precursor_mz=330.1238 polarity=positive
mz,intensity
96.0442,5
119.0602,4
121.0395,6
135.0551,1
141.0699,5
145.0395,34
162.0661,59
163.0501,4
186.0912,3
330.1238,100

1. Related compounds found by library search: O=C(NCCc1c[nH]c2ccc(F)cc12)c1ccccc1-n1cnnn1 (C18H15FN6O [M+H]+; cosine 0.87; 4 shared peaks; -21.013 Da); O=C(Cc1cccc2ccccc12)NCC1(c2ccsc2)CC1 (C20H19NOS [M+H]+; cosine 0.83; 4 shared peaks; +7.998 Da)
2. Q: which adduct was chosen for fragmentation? [M+H]+
3. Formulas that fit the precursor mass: C20H15N3O2 (+0.3 ppm), C12H16F5N3O2 (+0.8 ppm), C17H16FN3O3 (-3.2 ppm); 29 CHNOPSFCl formulas within 5 ppm
4. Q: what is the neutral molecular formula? C20H15N3O2
5. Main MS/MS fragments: 186.0912 C12H12NO+; 162.0661 C8H8N3O+; 145.0395 C8H5N2O+; 141.0699 C11H9+; 119.0602 C7H7N2+
6. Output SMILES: O=C(Cc1cccc2ccccc12)Nc1cc(-c2ccccn2)no1
7. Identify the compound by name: 2-(NAPHTHALEN-1-YL)-N-[3-(PYRIDIN-2-YL)-1,2-OXAZOL-5-YL]ACETAMIDE
8. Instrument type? Orbitrap ID-X
9. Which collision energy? 20% (normalized)
